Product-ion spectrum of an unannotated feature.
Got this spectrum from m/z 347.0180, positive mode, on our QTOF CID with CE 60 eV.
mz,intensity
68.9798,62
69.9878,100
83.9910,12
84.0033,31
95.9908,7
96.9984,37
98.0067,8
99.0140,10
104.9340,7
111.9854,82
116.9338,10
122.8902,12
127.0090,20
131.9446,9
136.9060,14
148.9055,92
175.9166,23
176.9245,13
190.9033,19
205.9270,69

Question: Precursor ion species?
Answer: [M+H]+
Question: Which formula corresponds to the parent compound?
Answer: C11H15BrN4O2S
Question: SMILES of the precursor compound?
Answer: CCCCc1nnc(NCc2snc(OC)c2Br)o1
Question: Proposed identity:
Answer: N-[(4-bromo-3-methoxy-1,2-thiazol-5-yl)methyl]-5-butyl-1,3,4-oxadiazol-2-amine
